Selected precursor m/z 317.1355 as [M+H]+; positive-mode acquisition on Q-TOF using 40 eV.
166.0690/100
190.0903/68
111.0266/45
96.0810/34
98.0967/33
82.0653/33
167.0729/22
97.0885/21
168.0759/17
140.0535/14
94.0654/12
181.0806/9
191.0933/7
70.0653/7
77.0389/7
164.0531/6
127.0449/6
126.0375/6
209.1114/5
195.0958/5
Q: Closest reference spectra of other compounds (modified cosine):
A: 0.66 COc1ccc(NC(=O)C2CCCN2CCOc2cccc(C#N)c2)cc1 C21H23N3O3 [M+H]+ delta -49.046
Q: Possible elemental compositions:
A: C14H24N2O2S2 (+1.0 ppm), C11H25O8P (-1.5 ppm), C10H20F3N4O2P (+2.0 ppm), C11H25FN2O3S2 (-2.7 ppm); 51 CHNOPSFCl formulas within 10 ppm
Q: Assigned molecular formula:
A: C14H24N2O2S2
Q: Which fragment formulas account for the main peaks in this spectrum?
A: 190.0903 C8H16NO2S+; 166.0690 C9H12NS+; 140.0535 C7H10NS+; 111.0266 C6H7S+; 98.0967 C6H12N+; 97.0885 C6H11N+; 96.0810 C6H10N+; 82.0653 C5H8N+
Q: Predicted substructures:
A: sulfone, tertiary amine, thiazole
Q: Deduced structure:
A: CCc1nc2c(s1)C(N(C)CCS(=O)(=O)CC)CCC2
